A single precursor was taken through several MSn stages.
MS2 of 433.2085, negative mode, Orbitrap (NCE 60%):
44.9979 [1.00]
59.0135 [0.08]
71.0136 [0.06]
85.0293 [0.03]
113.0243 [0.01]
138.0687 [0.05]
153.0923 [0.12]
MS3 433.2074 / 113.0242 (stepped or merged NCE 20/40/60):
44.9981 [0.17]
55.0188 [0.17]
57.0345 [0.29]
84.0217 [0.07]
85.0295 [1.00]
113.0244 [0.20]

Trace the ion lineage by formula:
C20H33O10-, minus C15H28O7 gives C5H5O3-
Name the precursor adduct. [M+HCOO]-
Candidate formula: C19H32O8
Can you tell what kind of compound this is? Fatty acyl glycosides
Give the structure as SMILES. OC1(C=CC(C)OC2OC(CO)C(O)C(O)C2O)C(C)CC(=O)CC1(C)C
What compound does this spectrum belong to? Dihydroroseoside
